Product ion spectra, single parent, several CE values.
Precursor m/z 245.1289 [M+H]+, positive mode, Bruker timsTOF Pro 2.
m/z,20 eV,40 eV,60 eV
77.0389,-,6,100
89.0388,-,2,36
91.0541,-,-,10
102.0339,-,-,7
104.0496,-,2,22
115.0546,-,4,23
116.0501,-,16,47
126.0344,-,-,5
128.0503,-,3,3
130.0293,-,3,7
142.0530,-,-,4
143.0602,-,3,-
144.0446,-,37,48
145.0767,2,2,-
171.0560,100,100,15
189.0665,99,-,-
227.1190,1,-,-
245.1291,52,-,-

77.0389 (C6H5+) becomes the base peak at high energy, while 171.0560 (C10H7N2O+) holds that role at low energy.
Formula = C14H16N2O2
Smiles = CC(C)Cn1ncc(C(=O)O)c1-c1ccccc1
